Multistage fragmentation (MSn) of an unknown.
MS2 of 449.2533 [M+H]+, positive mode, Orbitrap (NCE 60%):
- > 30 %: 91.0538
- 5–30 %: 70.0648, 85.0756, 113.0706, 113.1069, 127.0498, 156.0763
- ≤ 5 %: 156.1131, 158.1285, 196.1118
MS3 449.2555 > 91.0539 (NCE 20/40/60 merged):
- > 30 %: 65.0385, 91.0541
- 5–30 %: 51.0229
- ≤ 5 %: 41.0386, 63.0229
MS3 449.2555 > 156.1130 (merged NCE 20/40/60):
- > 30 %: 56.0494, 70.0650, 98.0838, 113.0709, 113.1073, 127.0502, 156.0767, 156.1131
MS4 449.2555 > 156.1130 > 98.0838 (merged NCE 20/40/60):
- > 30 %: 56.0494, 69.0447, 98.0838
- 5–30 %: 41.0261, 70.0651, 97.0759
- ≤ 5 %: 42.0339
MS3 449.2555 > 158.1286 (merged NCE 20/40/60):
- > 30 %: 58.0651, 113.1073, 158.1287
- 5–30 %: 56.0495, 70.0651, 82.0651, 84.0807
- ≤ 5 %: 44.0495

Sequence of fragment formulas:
C26H33N4O3+ -(C19H26N4O3)-> C7H7+
C26H33N4O3+ -(C19H19NO2)-> C7H14N3O+ -(C2H4NO)-> C5H10N2+
C26H33N4O3+ -(C19H17NO2)-> C7H16N3O+
Q: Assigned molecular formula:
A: C26H32N4O3
Q: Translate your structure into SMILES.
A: NC(=O)CN1CCCN(C(=O)C2CCC(=O)N(Cc3ccccc3)C2c2ccccc2)CC1
